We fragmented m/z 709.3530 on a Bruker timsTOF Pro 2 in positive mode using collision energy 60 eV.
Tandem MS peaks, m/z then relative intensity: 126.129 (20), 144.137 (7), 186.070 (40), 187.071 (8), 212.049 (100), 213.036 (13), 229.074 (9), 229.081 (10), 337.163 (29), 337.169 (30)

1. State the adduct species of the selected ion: [2M+H]+
2. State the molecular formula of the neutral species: C16H26N4O3S
3. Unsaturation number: 6
4. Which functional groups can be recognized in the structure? alcohol; urea
5. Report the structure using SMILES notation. O=C(NCC1(O)CCCCCC1)Nc1nnc(C2CCOCC2)s1
6. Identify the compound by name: 1-[(1-hydroxycycloheptyl)methyl]-3-[5-(oxan-4-yl)-1,3,4-thiadiazol-2-yl]urea
